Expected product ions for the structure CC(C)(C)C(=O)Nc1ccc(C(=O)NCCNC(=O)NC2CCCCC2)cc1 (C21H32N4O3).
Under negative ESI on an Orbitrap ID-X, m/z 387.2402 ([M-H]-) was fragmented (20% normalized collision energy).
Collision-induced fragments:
>30%: 262.1551 [C14H20N3O2-], 387.2392 [C21H31N4O3-]
5-30%: 44.9976, 288.1345 [C15H18N3O3-]
<5%: 323.1118
